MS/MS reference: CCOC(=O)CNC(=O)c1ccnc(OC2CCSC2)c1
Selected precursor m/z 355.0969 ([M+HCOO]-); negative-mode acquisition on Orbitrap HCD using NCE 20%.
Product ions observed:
above 30% of base peak | 44.9976,309.0912
5-30% | 263.0489
